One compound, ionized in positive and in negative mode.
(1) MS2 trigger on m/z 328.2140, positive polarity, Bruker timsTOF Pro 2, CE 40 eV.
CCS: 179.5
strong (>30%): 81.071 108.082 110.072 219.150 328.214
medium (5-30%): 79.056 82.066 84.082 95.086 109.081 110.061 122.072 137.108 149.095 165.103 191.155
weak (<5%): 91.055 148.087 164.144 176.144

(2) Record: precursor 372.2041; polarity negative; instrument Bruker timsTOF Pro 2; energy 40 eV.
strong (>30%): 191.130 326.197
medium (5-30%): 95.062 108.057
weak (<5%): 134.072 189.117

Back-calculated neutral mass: 327.2067 from 328.2140 as [M+H]+; 327.2059 from 372.2041 as [M+HCOO]-.
{"formula": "C18H25N5O", "fragments": "from the [M+HCOO]- precursor, 326.197 C18H24N5O-; 191.130 C10H15N4-; 134.072 C7H8N3-; 108.057 C5H6N3-; 95.062 C5H7N2-", "smiles": "Cc1ccc(NC2CCN(C(=O)C3(C#N)CCCCC3)CC2)nn1"}
